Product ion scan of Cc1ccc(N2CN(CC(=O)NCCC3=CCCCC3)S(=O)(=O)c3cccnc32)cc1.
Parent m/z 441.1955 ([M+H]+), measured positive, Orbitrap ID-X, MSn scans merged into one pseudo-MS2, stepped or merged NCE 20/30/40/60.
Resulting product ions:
67.0541	43
168.0681	65
181.0759	40
203.0636	57
214.0558	100
243.0586	52
247.0536	78
441.1949	54
